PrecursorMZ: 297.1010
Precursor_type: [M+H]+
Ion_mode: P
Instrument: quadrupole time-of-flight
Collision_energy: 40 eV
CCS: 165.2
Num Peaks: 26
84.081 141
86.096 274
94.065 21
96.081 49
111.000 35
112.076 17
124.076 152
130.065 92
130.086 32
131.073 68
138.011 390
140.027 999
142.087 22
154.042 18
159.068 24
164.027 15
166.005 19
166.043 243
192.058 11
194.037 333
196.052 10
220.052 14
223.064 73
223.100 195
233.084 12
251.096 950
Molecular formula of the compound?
C14H17ClN2O3
Groups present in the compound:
carboxylic acid; lactam; tertiary amine; benzene ring; aryl chloride
Proposed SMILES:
c1cccc(Cl)c1N1CCC(N(C)C(C)C(=O)O)C1=O
